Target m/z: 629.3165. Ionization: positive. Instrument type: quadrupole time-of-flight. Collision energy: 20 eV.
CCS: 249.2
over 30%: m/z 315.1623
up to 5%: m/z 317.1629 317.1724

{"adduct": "[2M+H]+", "formula": "C17H19FN4O"}
